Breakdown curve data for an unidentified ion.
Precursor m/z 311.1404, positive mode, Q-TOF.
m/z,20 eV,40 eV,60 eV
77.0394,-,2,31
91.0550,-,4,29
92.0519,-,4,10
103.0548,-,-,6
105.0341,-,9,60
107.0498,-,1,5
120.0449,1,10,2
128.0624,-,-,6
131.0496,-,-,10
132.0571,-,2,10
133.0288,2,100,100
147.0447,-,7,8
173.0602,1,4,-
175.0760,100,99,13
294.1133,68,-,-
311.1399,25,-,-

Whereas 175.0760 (C11H11O2+) is the most intense fragment under gentle conditions, 133.0288 (C8H5O2+) prevails under harsh ones.
Question: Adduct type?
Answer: [M+H]+
Question: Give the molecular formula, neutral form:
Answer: C18H18N2O3
Question: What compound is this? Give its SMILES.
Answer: CC1Oc2c(C(=O)Nc3cccc(C(N)=O)c3)cccc2C1C
